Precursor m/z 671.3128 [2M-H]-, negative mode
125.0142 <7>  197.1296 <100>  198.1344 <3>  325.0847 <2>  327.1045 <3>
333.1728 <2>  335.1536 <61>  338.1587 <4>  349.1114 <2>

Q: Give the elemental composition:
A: C18H25ClN2O2
Q: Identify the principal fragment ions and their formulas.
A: 335.1536 C18H24ClN2O2-, 197.1296 C10H17N2O2-
Q: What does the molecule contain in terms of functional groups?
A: urea; benzene ring; aryl chloride
Q: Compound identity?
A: 1-[2-(3-chlorophenyl)ethyl]-3-{8-oxaspiro[4.5]decan-1-yl}urea
Q: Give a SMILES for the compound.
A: O=C(NCCc1cccc(Cl)c1)NC1CCCC12CCOCC2
Q: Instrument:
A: Bruker timsTOF Pro 2
Q: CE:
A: stepped 20/40/60 eV
Q: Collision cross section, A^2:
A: 258.3
